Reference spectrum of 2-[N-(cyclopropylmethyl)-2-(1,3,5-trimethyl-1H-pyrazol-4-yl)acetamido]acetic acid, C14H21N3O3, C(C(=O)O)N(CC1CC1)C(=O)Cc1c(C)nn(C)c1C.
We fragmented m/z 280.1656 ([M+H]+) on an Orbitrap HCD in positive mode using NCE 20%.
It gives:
strong (>30%): 123.0917 [C7H11N2+] 280.1659 [C14H22N3O3+]
medium (5-30%): 151.0866 [C8H11N2O+] 169.0973
weak (<5%): 130.0863 [C6H12NO2+]
